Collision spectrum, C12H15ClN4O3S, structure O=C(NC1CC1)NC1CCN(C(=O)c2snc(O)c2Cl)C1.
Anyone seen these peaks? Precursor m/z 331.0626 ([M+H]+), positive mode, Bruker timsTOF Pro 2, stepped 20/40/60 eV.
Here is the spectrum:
<p m="90.941" h="9"/>
<p m="118.936" h="7"/>
<p m="124.088" h="2"/>
<p m="161.942" h="100"/>
<p m="219.995" h="3"/>
<p m="231.000" h="14"/>
<p m="248.026" h="85"/>
<p m="274.005" h="6"/>
<p m="331.064" h="27"/>
